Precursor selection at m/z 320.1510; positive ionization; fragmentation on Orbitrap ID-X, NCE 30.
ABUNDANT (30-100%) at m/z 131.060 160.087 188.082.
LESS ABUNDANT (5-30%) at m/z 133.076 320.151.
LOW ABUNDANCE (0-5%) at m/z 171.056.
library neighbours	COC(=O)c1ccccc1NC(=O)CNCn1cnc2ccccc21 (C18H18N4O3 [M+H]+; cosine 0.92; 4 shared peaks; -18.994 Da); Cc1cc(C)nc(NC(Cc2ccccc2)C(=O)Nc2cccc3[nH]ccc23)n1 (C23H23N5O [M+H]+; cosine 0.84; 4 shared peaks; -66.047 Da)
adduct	[M+H]+
formula	C18H17N5O
precursor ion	C18H18N5O+
smiles	Cc1nc2ccccc2n1Cc1nc2ccccc2n1CC(N)=O
